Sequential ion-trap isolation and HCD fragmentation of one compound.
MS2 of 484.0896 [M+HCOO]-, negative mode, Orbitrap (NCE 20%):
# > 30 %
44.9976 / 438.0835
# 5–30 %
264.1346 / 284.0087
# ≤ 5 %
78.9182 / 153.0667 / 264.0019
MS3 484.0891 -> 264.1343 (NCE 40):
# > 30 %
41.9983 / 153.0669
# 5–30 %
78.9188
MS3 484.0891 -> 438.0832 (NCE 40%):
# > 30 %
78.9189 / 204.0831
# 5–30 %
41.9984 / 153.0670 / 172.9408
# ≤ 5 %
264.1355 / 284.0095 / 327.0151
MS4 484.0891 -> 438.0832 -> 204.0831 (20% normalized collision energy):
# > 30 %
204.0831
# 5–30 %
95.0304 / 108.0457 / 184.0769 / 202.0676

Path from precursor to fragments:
C20H24BrFN3O5- -(C7H6BrFO2)-> C13H18N3O3-
C20H24BrFN3O5- -(CH2O2)-> C19H22BrFN3O3- -(C7H11BrN2O2)-> C12H11FNO-
1. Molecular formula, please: C19H23BrFN3O3
2. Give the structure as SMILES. CC1CCNC(=O)C1NC(=O)C1CCCCN1C(=O)c1ccc(Br)c(F)c1
